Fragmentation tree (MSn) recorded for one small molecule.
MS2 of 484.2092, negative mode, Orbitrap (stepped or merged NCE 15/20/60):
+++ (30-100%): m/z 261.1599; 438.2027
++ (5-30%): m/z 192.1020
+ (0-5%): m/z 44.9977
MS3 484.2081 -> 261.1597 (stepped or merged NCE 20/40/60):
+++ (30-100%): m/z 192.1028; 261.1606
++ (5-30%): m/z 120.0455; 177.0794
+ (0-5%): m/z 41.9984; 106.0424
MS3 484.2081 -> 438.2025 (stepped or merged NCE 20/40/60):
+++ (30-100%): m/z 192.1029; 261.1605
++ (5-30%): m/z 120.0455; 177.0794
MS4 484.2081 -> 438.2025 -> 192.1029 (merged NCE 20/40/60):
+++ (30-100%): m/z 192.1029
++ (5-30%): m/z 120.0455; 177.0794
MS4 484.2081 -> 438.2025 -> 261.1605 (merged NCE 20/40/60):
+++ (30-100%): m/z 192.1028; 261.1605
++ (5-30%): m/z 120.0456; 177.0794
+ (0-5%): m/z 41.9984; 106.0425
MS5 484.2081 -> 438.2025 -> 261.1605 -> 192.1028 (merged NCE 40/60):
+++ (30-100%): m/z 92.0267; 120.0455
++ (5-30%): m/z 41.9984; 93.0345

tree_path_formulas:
C25H30N3O7- -(C10H9NO5)-> C15H21N2O2-
C25H30N3O7- -(CH2O2)-> C24H28N3O5- -(C13H14N2O3)-> C11H14NO2-
C25H30N3O7- -(CH2O2)-> C24H28N3O5- -(C9H7NO3)-> C15H21N2O2- -(C4H7N)-> C11H14NO2-
Adduct: [M+HCOO]-
Formula: C24H29N3O5
Smiles: COc1cccc(CNC(=O)C2(C)CCCN(C(=O)Nc3ccc4c(c3)OCCO4)C2)c1
Name: N1-(2,3-DIHYDRO-1,4-BENZODIOXIN-6-YL)-N3-[(3-METHOXYPHENYL)METHYL]-3-METHYLPIPERIDINE-1,3-DICARBOXAMIDE
